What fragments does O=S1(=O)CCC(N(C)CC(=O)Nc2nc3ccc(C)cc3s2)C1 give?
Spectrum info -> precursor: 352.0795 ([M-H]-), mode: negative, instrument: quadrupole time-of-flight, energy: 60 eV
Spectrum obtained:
High (30-100%)	162.026 [C8H6N2S-], 163.034 [C8H7N2S-]
Mid (5-30%)	78.986 [CH3O2S-], 136.022 [C7H6NS-], 148.023 [C8H6NS-]
Low (0-5%)	63.963 [O2S-], 138.037, 148.010 [C7H4N2S-]
